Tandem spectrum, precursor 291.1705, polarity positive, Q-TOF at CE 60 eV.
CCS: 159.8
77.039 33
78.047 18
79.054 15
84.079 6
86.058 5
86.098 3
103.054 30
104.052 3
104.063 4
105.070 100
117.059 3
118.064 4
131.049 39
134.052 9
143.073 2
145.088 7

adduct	[M+H]+
neutral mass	290.1630
candidate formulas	C16H22N2O3 (+0.6 ppm), C10H23N6O2P (+4.2 ppm), C16H25ClF2 (+6.7 ppm), C16H22F4 (-8.8 ppm), C14H21F3N2O (+9.0 ppm); 15 CHNOPSFCl formulas within 10 ppm
formula	C16H22N2O3
fragments	131.049 C9H7O+, 105.070 C8H9+, 103.054 C8H7+, 78.047 C6H6+, 77.039 C6H5+
rdbe	7
smiles	N1(C(=O)Cc2cccc(COC)c2)CCCNC(=O)C1C
